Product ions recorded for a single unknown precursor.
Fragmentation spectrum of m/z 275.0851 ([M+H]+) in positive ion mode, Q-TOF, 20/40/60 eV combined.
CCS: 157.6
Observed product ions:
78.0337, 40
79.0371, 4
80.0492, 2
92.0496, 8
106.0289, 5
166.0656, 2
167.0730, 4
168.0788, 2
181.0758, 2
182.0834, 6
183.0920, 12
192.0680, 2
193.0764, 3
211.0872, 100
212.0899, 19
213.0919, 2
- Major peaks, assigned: 211.0872 C13H11N2O+, 183.0920 C12H11N2+, 182.0834 C12H10N2+, 92.0496 C6H6N+, 78.0337 C5H4N+
- Formula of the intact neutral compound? C14H14N2O2S
- Inferred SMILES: c1(CS(C)=O)ccccc1NC(=O)c1ccccn1
